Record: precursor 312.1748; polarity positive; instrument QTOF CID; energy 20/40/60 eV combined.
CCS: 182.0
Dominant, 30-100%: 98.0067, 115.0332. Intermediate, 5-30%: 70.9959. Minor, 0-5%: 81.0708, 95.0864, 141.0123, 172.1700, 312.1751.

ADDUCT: [M+H]+
FORMULA: C15H25N3O2S
SMILES: CCC(CC)C1CC(NC(=O)NCc2cscn2)CCO1
